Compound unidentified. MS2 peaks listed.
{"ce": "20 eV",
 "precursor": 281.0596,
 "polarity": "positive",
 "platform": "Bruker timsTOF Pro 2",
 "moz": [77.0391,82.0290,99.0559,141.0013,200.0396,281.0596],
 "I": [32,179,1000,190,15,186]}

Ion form [M+H]+; neutral M computed as 281.0596 - 1.0073 = 280.0523.
Taking C12H12N2O4S from the 51 candidates at 10 ppm (+1.9 ppm error, RDBE 8).
Diagnostic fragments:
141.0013 C6H5O2S+, loss of C6H8N2O2
99.0559 C4H7N2O+, loss of C8H6O3S
82.0290 C4H4NO+, loss of C8H9NO3S
77.0391 C6H5+, loss of C6H8N2O4S; phenyl
These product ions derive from Cc1cc(NC(=O)CS(=O)(=O)c2ccccc2)on1, molecular formula C12H12N2O4S.
